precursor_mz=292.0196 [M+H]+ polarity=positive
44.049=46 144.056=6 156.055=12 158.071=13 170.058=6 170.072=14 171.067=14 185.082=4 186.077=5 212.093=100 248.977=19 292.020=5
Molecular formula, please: C11H10BrN5. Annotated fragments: 248.977 C9H6BrN4+, 212.093 C11H10N5+, 44.049 C2H6N+. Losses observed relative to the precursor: BrH (hydrogen bromide) to 212.093. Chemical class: Diazanaphthalenes / Benzodiazines. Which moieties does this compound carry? aniline nitrogen, guanidine, benzene ring, aryl bromide. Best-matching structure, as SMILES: Brc1c(NC2=NCCN2)ccc2nccnc12. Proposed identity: brimonidine. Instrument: Orbitrap ID-X. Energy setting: 60% (normalized).
